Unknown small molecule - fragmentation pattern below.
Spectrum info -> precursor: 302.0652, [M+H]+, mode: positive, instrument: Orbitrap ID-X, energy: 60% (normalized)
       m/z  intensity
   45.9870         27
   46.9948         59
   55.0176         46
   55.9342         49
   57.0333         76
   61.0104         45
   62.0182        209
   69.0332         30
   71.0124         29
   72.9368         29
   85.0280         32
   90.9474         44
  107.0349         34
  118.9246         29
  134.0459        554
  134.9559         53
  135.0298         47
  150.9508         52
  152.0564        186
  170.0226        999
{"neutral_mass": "301.0578", "precursor_ion": "C10H13ClN5O4+", "fragments": "170.0226 C5H5ClN5+, 134.0459 C5H4N5+, 85.0280 C4H5O2+, 57.0333 C3H5O+, 55.0176 C3H3O+", "neutral_losses": "C5H8O4 (an anhydropentose) to 170.0226", "formula": "C10H12ClN5O4", "rdbe": "7", "class": "Nucleosides, nucleotides, and analogues / Purine nucleosides", "np_class": "Carbohydrates > Nucleosides", "groups": "alcohol; aniline nitrogen; imidazole; pyrimidine; aryl chloride", "name": "2-Chloroadenosine", "smiles": "Nc1nc(Cl)nc2c1ncn2C1OC(CO)C(O)C1O", "reported_from": "Ophiocordyceps sinensis"}
